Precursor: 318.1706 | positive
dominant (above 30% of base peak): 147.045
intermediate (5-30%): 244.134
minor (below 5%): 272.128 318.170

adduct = [M+H]+
formula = C18H23NO4
smiles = CCOC(=O)C1(NC(=O)c2ccc3c(c2)CCO3)CCCCC1
instrument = Bruker timsTOF Pro 2
collision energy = 20 eV
ccs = 176.1
